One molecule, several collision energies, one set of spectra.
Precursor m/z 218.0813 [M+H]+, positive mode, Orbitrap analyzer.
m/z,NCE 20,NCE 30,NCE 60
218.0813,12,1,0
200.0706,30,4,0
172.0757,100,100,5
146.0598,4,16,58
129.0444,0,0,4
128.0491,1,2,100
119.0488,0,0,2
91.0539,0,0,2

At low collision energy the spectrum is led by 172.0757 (C11H10NO+); at high energy, 128.0491 (C9H6N+) takes over.
Q: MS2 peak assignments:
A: 200.0706 C12H10NO2+; 172.0757 C11H10NO+; 146.0598 C9H8NO+; 128.0491 C9H6N+
Q: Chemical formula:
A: C12H11NO3
Q: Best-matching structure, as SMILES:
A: CC(C(=O)O)n1ccc2ccccc2c1=O
